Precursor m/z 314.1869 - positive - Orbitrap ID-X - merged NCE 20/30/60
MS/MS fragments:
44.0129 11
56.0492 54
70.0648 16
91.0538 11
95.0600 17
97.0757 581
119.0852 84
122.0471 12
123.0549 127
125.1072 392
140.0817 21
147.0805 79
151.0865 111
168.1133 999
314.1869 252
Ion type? [M+H]+. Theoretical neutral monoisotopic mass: 313.1790. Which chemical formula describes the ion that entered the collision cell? C18H24N3O2+. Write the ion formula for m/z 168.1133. C8H14N3O+. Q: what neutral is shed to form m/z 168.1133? C10H10O. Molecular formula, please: C18H23N3O2. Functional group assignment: amide; benzene ring; pyrazole. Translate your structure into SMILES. CCn1nc(C)c(C(=O)NC2COc3c2ccc(C)c3C)c1C.
